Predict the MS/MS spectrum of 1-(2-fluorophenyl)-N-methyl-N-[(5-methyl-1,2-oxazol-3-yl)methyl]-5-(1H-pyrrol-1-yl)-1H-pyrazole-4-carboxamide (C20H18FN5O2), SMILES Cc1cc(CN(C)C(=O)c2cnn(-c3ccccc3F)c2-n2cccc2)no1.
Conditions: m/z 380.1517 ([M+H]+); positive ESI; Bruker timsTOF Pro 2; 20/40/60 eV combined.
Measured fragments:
93.045 / 3 C5H5N2+
105.045 / 3
122.041 / 2
134.041 / 2
159.036 / 5 C9H4FN2+
172.056 / 3
179.061 / 3
187.030 / 3 C10H4FN2O+
187.068 / 2
199.067 / 6
206.071 / 4 C13H8N3+
225.069 / 4
226.077 / 5 C13H9FN3+
227.069 / 2
234.067 / 3
254.073 / 100 C14H9FN3O+
380.153 / 2 C20H19FN5O2+
